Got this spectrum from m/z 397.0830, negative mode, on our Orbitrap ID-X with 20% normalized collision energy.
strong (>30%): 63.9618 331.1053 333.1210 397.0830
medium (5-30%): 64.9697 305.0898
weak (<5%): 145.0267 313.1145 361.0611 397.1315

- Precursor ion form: [M-H]-
- Molecular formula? C18H17F3N2O3S
- Formula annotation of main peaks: 333.1210 C18H16F3N2O-, 331.1053 C18H14F3N2O-, 305.0898 C16H12F3N2O-, 64.9697 HO2S-, 63.9618 O2S-
- Which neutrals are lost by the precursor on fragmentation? O2S (sulfur dioxide) to 333.1210
- Resolved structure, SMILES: c1cc(N2CCCCS2(=O)=O)ccc1NC(=O)c1ccccc1C(F)(F)F
